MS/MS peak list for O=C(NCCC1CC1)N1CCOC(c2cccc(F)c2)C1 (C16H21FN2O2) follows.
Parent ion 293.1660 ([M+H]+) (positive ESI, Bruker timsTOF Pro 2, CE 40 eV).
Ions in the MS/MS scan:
109.045 59 C7H6F+
118.066 36
136.056 41 C8H7FN+
137.066 49 C8H8FN+
138.072 66 C8H9FN+
147.061 39 C10H8F+
164.088 59 C10H11FN+
182.098 100 C10H13FNO+
Collision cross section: 170.9
